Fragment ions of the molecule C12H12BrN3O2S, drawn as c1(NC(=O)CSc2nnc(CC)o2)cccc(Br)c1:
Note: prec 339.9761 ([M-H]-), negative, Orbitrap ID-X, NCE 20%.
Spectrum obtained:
41.998, 4 <CNO->; 97.040, 7 <C4H5N2O->; 112.051, 24; 129.012, 53 <C4H5N2OS->; 194.956, 7; 265.993, 100; 283.949, 19 <C9H7BrN3OS->; 339.975, 16 <C12H11BrN3O2S->
